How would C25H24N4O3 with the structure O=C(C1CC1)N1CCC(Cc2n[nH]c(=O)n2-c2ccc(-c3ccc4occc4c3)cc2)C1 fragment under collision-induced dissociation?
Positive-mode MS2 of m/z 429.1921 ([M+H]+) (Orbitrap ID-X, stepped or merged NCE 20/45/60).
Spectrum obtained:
strong (>30%): 429.1921 [C25H25N4O3+] 361.1655 [C21H21N4O2+] 69.0331 [C4H5O+]
medium (5-30%): 344.1390 [C21H18N3O2+] 332.1392 [C20H18N3O2+] 275.1176 109.0754 82.0646 [C5H8N+] 70.0647 [C4H8N+] 68.0490 [C4H6N+]
weak (<5%): 302.0926 [C18H12N3O2+] 290.0928 [C17H12N3O2+] 289.1335 276.1259 209.0834 152.0814 [C7H10N3O+] 84.0803 [C5H10N+] 83.0599 53.0019 [C3HO+] 41.0384 [C3H5+]
